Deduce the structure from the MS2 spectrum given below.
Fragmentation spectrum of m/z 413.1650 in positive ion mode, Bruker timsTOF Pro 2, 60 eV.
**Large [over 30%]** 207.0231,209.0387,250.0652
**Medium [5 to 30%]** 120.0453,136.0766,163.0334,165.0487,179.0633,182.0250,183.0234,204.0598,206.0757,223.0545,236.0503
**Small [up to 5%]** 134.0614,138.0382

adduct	[M+H]+
formula	C21H24N4O3S
groups	ester, phenol, aniline nitrogen, benzene ring, piperazine, thiophene, pyrimidine
smiles	CCOC(=O)c1sc2nc(C)nc(N3CCN(c4ccc(O)cc4)CC3)c2c1C
name	ethyl 4-[4-(4-hydroxyphenyl)piperazin-1-yl]-2,5-dimethylthieno[2,3-d]pyrimidine-6-carboxylate
